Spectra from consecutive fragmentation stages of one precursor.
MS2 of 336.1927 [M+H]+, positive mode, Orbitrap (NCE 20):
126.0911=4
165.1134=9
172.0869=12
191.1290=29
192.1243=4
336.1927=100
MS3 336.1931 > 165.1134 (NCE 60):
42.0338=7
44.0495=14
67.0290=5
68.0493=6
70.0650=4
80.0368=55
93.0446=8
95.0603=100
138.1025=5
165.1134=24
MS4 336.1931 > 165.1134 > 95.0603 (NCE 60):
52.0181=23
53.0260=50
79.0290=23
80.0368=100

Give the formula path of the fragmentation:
C18H22N7+ -(C10H9N3)-> C8H13N4+
{"formula": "C18H21N7", "smiles": "CN(C)c1cc(N2CCN(c3ncnc4ccccc34)CC2)ncn1"}
